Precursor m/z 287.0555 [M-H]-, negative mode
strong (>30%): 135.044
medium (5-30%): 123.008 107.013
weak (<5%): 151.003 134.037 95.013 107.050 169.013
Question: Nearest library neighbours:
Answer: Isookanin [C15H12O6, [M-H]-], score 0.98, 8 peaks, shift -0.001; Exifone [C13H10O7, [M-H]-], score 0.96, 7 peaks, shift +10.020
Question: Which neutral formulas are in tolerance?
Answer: C9H5FN10O (-1.4 ppm), C15H12O6 (-2.1 ppm), C11H8F4N4O (-2.2 ppm), C11H9ClN8 (-3.8 ppm), C6H11F3N6O2S (+4.0 ppm); 26 CHNOPSFCl formulas within 5 ppm
Question: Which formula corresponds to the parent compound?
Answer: C15H12O6
Question: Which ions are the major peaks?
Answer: 151.003 C7H3O4-; 135.044 C8H7O2-; 134.037 C8H6O2-; 123.008 C6H3O3-; 107.013 C6H3O2-
Question: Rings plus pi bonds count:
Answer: 10
Question: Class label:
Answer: Chalcones and dihydrochalcones
Question: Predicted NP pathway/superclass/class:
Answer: Shikimates and Phenylpropanoids > Flavonoids
Question: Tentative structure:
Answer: O=C(C=Cc1ccc(O)c(O)c1)c1ccc(O)c(O)c1O
Question: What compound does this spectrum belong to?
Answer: Okanin
Question: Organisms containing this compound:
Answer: Cacia confusa, Acacia confusa, Bidens pilosa, Bidens frondosa and 10 more
Question: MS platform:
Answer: Orbitrap ID-X
Question: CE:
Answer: NCE 60%
